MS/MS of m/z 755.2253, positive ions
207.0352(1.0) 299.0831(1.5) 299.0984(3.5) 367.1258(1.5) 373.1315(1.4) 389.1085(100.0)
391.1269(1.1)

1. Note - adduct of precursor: [2M+Na]+
2. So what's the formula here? C18H17F3N2O3
3. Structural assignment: C1C(=O)N(Cc2ccco2)CC1C(=O)NC(c1ccccc1)C(F)(F)F
4. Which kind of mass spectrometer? Bruker timsTOF Pro 2
5. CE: stepped 20/40/60 eV
6. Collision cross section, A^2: 252.8
